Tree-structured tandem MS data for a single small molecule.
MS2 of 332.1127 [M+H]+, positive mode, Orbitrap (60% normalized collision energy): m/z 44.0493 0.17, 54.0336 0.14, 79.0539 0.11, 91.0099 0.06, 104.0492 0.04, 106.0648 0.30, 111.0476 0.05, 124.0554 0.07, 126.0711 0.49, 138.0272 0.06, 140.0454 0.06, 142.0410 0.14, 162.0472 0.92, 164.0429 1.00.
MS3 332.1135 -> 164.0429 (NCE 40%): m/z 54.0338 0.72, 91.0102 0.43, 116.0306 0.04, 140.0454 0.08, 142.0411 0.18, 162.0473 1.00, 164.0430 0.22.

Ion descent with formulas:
C13H14F4N5O+ -(C8H9FN2O)-> C5H5F3N3+
FORMULA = C13H13F4N5O
SMILES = Cc1cccc(NC(=O)NC(C)c2nc(C(F)(F)F)n[nH]2)c1F
